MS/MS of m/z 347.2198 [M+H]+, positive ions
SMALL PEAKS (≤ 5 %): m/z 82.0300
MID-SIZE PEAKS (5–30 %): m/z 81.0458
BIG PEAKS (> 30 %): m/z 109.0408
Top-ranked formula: C17H26N6O2. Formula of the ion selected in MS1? C17H27N6O2+. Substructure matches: amide; methoxy; pyrazole; pyrimidine. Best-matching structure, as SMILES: CCC(CC)n1ncc(C(=O)NCc2cnc(COC)nc2N)c1C. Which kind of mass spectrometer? Bruker timsTOF Pro 2. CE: 60 eV. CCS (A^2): 193.4.
